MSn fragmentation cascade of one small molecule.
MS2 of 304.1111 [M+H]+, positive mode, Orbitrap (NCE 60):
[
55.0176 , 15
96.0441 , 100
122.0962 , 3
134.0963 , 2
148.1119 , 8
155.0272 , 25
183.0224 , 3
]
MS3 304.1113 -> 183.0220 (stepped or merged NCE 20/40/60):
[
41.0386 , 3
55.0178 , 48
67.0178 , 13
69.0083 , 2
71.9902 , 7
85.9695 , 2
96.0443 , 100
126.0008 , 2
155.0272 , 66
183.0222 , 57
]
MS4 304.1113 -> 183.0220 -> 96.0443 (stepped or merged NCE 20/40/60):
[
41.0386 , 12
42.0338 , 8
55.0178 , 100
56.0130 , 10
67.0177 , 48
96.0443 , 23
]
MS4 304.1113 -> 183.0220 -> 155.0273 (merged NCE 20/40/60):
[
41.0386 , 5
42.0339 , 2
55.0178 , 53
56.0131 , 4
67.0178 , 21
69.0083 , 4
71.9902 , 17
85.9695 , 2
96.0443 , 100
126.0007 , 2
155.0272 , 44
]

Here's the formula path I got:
C15H18N3O2S+ -(C8H11N)-> C7H7N2O2S+ -(CO)-> C6H7N2OS+
Q: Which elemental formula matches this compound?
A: C15H17N3O2S
Q: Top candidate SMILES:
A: Cc1ccc(C)c(NC(=O)CSc2nc(=O)cc(C)[nH]2)c1
